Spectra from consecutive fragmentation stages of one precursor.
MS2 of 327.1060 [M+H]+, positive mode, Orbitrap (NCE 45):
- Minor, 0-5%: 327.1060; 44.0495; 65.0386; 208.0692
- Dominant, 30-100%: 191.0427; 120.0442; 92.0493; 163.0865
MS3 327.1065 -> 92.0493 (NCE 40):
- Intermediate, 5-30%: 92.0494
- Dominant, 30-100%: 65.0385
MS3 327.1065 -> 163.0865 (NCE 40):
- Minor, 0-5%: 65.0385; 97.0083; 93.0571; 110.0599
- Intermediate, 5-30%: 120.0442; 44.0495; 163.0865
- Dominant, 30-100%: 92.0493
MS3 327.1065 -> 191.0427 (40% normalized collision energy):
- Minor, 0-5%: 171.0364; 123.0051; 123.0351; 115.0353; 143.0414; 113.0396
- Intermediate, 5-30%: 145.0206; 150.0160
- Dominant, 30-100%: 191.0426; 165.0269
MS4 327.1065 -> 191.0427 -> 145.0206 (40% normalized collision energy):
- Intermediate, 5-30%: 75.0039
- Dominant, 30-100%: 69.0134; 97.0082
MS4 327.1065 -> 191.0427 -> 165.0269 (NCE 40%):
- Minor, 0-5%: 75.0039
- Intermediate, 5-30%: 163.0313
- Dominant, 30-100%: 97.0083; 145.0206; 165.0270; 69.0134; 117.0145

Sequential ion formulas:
C14H14F3N4O2+ -(C8H8F3N3O2)-> C6H6N+
C14H14F3N4O2+ -(C5H3F3N2O)-> C9H11N2O+
C14H14F3N4O2+ -(C7H8N2O)-> C7H6F3N2O+ -(C2H3F)-> C5H3F2N2O+
C14H14F3N4O2+ -(C7H8N2O)-> C7H6F3N2O+ -(C2H2)-> C5H4F3N2O+
Question: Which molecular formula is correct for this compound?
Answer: C14H13F3N4O2
Question: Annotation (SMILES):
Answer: O=C(Cc1cccnc1)NCCn1nc(C(F)(F)F)ccc1=O
